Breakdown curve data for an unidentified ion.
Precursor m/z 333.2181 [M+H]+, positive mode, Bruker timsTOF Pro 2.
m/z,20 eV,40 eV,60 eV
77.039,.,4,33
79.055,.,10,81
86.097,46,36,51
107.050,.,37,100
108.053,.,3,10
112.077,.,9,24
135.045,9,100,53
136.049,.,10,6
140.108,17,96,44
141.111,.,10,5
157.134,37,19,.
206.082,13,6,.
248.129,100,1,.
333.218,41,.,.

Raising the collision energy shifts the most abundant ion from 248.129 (C14H18NO3+) to 107.050 (C7H7O+).
Main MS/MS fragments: 248.129 C14H18NO3+, 206.082 C11H12NO3+, 157.134 C8H17N2O+, 140.108 C8H14NO+, 135.045 C8H7O2+, 112.077 C6H10NO+, 107.050 C7H7O+, 86.097 C5H12N+. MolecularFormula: C19H28N2O3. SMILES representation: CC(C)Oc1ccccc1CC(=O)NCCC(=O)N1CCCCC1.
